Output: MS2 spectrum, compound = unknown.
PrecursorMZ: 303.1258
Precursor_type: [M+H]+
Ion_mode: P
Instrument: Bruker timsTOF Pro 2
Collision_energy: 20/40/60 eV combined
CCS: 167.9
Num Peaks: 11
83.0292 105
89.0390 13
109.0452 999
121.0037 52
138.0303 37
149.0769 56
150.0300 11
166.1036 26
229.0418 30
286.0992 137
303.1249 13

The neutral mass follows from [M+H]+ as 303.1258 - 1.0073 = 302.1185 Da.
Got 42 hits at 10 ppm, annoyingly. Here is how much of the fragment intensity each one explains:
C12H16F2N4O3 -1.7 ppm, 98%
C15H15FN4O2 +2.1 ppm, 100%
C10H16ClFN8 +4.9 ppm, 100%
C8H12F2N10O +7.2 ppm, 94%
C12H19FN4O2S -9.1 ppm, 89%
Equal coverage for C15H15FN4O2 and C10H16ClFN8 in the MS/MS; the formula we report is C15H15FN4O2 (+2.1 ppm, RDBE 10).
Consistent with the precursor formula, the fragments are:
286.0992 C15H13FN3O2+, loss of ammonia (H3N)
229.0418 C12H6FN2O2+, loss of C3H10N2
149.0769 C10H10F+, loss of C5H6N4O2
138.0303 C5H4N3O2+, loss of C10H12FN
121.0037 C5HN2O2+, loss of C10H15FN2
109.0452 C7H6F+, loss of C8H10N4O2; fluorobenzyl
Annotated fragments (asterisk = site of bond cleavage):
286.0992 *C(=O)c1cc(C(=O)N(Cc2ccccc2F)C2CC2)n[nH]1
138.0303 *C(=O)c1cc(C(N)=O)[nH]n1
121.0037 *C(=O)c1cc(C(*)=O)[nH]n1
109.0452 *Cc1ccccc1F
Identified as N3-cyclopropyl-N3-[(2-fluorophenyl)methyl]-1H-pyrazole-3,5-dicarboxamide (C15H15FN4O2); SMILES: NC(=O)c1cc(C(=O)N(Cc2ccccc2F)C2CC2)n[nH]1
